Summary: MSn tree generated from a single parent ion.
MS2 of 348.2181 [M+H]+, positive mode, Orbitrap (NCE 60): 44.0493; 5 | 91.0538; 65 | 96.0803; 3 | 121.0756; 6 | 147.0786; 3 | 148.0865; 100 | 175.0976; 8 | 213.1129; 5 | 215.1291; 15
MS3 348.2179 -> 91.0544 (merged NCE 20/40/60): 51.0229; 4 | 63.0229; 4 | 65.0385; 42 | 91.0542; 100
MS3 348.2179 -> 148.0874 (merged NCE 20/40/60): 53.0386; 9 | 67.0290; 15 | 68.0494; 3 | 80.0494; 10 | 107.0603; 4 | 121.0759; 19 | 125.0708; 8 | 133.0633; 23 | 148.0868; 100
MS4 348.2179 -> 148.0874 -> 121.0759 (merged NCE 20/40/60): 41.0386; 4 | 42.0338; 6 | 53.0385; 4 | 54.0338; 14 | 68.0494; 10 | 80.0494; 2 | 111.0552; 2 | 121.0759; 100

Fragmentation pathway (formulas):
C21H26N5+ -(C14H19N5)-> C7H7+
C21H26N5+ -(C13H16N2)-> C8H10N3+ -(CHN)-> C7H9N2+
FORMULA: C21H25N5
SMILES: N1(Cc2ccccc2)CC2CN(c3cc(C)nc4cc(C)nn34)CC2C1
